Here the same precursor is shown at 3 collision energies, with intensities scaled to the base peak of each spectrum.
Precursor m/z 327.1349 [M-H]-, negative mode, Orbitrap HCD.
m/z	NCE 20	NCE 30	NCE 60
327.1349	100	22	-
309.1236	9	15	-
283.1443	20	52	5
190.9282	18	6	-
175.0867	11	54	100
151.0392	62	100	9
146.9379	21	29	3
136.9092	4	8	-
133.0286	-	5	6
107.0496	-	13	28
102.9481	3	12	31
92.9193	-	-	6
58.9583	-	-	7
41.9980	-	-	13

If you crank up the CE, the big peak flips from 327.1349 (C18H19N2O4-) to 175.0867 (C10H11N2O-).
- For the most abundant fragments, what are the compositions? 309.1236 C18H17N2O3-, 283.1443 C17H19N2O2-, 175.0867 C10H11N2O-, 151.0392 C8H7O3-, 107.0496 C7H7O-, 41.9980 CNO-
- Candidate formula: C18H20N2O4
- Molecular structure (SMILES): O=C(O)C1CC=CCC1C(=O)Nc1ccc(N2CCCC2=O)cc1
- What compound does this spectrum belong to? 6-{[4-(2-oxo-1-pyrrolidinyl)anilino]carbonyl}-3-cyclohexene-1-carboxylic acid
